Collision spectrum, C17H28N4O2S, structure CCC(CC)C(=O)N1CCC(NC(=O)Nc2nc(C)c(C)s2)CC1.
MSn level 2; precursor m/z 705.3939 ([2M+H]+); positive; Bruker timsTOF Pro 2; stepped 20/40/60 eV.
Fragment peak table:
* 101.1086=71 "C5H13N2+"
* 155.0275=267 "C6H7N2OS+"
* 199.1813=999 "C11H23N2O+"
* 353.2002=355 "C17H29N4O2S+"
